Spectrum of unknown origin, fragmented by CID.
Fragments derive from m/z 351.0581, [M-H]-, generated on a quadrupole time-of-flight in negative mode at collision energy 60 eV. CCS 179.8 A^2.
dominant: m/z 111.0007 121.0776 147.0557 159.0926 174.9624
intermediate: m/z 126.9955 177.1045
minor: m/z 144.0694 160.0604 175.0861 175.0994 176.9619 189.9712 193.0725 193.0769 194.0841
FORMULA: C16H17ClN2O3S
SMILES: CCC(=O)Nc1cccc(NS(=O)(=O)c2cccc(Cl)c2)c1C
